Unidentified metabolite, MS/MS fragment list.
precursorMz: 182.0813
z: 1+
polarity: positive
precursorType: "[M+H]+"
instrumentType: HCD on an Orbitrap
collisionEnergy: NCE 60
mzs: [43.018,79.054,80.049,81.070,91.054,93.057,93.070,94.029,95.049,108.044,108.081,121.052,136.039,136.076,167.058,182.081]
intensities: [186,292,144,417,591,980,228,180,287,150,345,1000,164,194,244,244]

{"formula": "C9H11NO3", "smiles": "C(C)(C)c1ccc(C(=O)O)c(=O)[nH]1"}
